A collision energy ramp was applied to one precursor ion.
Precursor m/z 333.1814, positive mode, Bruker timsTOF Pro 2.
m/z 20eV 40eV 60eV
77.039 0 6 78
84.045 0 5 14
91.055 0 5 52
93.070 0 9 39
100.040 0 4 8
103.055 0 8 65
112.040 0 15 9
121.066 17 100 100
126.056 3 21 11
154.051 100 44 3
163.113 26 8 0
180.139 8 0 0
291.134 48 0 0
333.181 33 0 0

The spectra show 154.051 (C7H8NO3+) as the strongest signal at low energy, with 121.066 (C8H9O+) taking its place at high energy.
Adduct	[M+H]+
Formula	C18H24N2O4
Smiles	CC(C)Oc1ccc(CCNC(=O)CCN2C(=O)CCC2=O)cc1
